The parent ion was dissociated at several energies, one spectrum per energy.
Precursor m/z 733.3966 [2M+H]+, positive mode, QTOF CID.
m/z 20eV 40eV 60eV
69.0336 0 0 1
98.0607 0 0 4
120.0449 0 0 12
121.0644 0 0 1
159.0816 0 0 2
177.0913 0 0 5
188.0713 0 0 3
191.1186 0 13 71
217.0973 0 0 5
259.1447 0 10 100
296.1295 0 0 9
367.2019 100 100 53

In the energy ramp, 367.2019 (C22H27N2O3+) starts as the base peak and 259.1447 (C15H19N2O2+) ends as it.
{"fragments": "367.2019 C22H27N2O3+; 259.1447 C15H19N2O2+; 191.1186 C11H15N2O+; 120.0449 C7H6NO+", "formula": "C22H26N2O3", "smiles": "Cc1ccc(OCCCC(=O)Nc2ccc(C(=O)N3CCCC3)cc2)cc1"}
